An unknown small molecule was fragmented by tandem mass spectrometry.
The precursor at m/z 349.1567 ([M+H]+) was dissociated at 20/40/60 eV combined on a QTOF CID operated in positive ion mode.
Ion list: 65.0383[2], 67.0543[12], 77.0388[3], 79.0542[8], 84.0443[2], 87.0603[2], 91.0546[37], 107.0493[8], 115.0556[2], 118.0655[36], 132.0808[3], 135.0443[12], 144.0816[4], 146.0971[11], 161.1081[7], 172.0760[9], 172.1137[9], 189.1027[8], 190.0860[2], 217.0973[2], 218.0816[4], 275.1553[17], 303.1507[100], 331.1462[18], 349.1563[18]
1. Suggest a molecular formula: C18H21FN2O4
2. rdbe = 9
3. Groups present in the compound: carboxylic acid; amide; lactam; benzene ring
4. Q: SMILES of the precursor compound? O=C(O)C(c1ccccc1)N1CCC(NC(=O)C2(CF)CCC2)C1=O
